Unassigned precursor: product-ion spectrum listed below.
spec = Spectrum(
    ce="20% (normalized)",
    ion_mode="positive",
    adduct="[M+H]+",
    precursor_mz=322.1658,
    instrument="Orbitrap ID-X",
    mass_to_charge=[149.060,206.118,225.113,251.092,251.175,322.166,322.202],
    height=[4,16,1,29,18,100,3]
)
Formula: C18H19N5O
Smiles: C1CCC1NC(=O)NCc1ccc(-n2cnc3ccccc32)nc1
Name: 1-{[6-(1H-1,3-benzodiazol-1-yl)pyridin-3-yl]methyl}-3-cyclobutylurea
